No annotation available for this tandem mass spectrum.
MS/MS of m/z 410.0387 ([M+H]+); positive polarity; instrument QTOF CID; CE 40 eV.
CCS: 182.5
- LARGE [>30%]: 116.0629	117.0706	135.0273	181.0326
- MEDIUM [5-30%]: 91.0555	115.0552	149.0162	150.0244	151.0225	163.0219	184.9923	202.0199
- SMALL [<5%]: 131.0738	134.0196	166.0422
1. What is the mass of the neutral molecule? 409.0306
2. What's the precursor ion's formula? C19H18Cl2NO3S+
3. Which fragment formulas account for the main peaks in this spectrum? 202.0199 C9H10Cl2N+, 184.9923 C9H7Cl2+, 181.0326 C9H9O2S+, 151.0225 C8H7OS+, 135.0273 C8H7S+, 117.0706 C9H9+, 116.0629 C9H8+, 115.0552 C9H7+
4. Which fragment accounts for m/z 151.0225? C8H7OS+
5. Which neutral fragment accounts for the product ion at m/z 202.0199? C10H8O3S
6. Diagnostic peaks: 91.0555 = benzyl/tropylium
7. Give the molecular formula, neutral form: C19H17Cl2NO3S
8. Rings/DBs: 11
9. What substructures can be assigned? amide, benzene ring, aryl chloride
10. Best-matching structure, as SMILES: O=C(NC1(c2c(Cl)cccc2Cl)CC1)C1CCS(=O)(=O)c2ccccc21
11. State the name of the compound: N-[1-(2,6-dichlorophenyl)cyclopropyl]-1,1-dioxo-3,4-dihydro-2H-1lambda6-benzothiopyran-4-carboxamide
